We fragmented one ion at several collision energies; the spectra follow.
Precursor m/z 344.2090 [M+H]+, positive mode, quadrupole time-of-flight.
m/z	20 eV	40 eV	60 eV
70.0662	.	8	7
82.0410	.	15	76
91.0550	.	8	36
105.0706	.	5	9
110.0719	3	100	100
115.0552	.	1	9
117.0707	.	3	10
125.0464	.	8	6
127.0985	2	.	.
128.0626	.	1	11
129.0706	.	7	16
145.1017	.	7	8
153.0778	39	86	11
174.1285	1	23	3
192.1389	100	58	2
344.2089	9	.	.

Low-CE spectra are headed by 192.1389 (C12H18NO+); high-CE spectra are headed by 110.0719 (C5H8N3+).
Question: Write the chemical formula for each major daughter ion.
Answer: 192.1389 C12H18NO+, 174.1285 C12H16N+, 153.0778 C6H9N4O+, 129.0706 C10H9+, 128.0626 C10H8+, 117.0707 C9H9+, 110.0719 C5H8N3+, 91.0550 C7H7+
Question: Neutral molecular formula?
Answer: C18H25N5O2
Question: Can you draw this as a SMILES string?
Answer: CCn1ncnc1CNC(=O)N1CCC(c2ccccc2)C(CO)C1
Question: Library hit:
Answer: (3R,4R)-N-[(1-ethyl-1H-1,2,4-triazol-5-yl)methyl]-3-(hydroxymethyl)-4-phenylpiperidine-1-carboxamide
